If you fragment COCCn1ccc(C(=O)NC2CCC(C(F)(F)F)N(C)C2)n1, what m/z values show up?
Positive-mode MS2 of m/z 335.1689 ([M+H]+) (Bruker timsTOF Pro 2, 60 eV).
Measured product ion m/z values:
ions <- data.frame(mz_array = c(68.050, 82.065, 95.024, 96.081, 97.089, 110.021, 112.037, 116.087, 118.047, 121.040, 138.053, 151.060, 153.066, 164.068, 166.084),
  intensity_array = c(3, 24, 20, 23, 25, 4, 20, 4, 2, 2, 38, 4, 14, 4, 100),
  label = c("C4H6N+", "C5H8N+", "C4H3N2O+", "C6H10N+", "C6H11N+", "C3H3F3N+", "C3H5F3N+", "C6H11FN+", "C5H6F2N+", "C6H5N2O+", "C5H7F3N+", NA, "C7H9N2O2+", "C7H9F3N+", "C7H11F3N+"))
